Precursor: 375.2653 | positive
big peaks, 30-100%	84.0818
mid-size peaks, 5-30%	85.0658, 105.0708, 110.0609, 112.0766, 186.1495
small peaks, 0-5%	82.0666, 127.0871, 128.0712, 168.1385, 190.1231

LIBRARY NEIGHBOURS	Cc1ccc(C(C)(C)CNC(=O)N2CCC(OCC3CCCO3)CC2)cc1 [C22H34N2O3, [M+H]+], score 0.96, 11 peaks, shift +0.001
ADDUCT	[M+H]+
CANDIDATE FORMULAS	C22H34N2O3 (+2.9 ppm), C22H37ClF2 (+7.6 ppm), C20H33F3N2O (+9.4 ppm); 21 CHNOPSFCl formulas within 10 ppm
FORMULA	C22H34N2O3
DIAGNOSTIC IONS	84.0818 = tetrahydropyridinium (piperidine type)
SMILES	C1CN(C(=O)NCC(C)(C)c2cccc(C)c2)CCC1OCC1CCCO1
INSTRUMENT	Bruker timsTOF Pro 2
COLLISION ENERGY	40 eV
CCS	191.1
